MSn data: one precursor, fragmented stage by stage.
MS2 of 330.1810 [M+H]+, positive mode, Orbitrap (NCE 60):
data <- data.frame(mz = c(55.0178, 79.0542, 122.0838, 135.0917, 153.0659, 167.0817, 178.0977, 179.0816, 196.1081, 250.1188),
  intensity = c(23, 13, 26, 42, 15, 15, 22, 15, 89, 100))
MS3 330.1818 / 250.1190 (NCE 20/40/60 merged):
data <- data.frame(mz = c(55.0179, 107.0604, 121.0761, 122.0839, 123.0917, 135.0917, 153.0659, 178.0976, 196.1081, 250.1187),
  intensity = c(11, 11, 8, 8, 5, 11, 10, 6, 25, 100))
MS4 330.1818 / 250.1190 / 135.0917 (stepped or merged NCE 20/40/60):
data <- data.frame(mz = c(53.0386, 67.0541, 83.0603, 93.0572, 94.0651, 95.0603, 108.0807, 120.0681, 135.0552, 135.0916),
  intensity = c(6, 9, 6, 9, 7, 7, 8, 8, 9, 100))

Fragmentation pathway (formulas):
C18H24N3O3+, minus C6H8 gives C12H16N3O3+, minus C4H5NO3 gives C8H11N2+
Question: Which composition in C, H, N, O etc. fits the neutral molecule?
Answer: C18H23N3O3
Question: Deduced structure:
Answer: Cn1cncc1C1CN(C(=O)C2CC3C=CC2CC3)CC1C(=O)O
